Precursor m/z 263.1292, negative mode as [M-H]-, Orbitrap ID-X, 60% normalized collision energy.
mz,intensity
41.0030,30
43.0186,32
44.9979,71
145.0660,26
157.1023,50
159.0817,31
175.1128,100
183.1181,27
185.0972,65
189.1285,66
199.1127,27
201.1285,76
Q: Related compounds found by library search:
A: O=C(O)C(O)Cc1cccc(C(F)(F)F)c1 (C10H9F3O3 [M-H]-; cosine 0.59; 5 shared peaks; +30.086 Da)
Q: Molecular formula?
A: C15H20O4
Q: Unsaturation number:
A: 6
Q: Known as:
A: Blennin B
Q: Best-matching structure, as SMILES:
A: CC1=C2CC(C)(C)CC2C(O)C2=C(C1)C(=O)OC2O
